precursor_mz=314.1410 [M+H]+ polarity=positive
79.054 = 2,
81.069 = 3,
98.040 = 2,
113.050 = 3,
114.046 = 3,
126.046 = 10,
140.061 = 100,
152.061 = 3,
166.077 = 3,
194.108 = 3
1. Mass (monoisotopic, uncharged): 313.1339
2. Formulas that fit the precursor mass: C12H21F2NO6 (+0.1 ppm), C16H16FN5O (-0.5 ppm), C10H24ClN5O2S (-0.6 ppm), C15H23NO4S (-3.4 ppm), C15H20FNO5 (+3.7 ppm); 17 CHNOPSFCl formulas within 5 ppm
3. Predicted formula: C16H16FN5O
4. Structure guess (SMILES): n1cc(F)cnc1N1CCCC(COc2cc(C#N)ccn2)C1
5. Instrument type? Orbitrap ID-X
6. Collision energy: NCE 60%
